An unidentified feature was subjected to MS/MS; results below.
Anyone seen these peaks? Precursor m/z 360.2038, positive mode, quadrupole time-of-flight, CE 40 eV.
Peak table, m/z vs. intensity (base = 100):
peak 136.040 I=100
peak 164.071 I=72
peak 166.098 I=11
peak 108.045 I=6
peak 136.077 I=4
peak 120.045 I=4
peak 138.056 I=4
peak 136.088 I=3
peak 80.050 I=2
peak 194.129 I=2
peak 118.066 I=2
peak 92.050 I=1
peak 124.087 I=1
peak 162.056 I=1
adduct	[M+H]+
formula	C18H25N5O3
smiles	n1[nH]c(C2CCOC2CN(C)C(=O)c2ccc(C)nc2OCC)nc1C
